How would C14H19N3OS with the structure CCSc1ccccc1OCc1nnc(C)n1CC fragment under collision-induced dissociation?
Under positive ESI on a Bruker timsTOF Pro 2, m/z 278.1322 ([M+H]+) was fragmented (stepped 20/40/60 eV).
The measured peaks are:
124.0875, 999 C6H10N3+; 125.0951, 810; 97.0637, 368; 278.1330, 318 C14H20N3OS+; 217.1216, 95 C12H15N3O+; 249.0941, 32 C12H15N3OS+; 70.0651, 31; 200.1193, 29 C12H14N3+; 96.0556, 23 C4H6N3+; 110.0716, 22 C5H8N3+; 120.0570, 21 C6H6N3+
CCS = 163.5
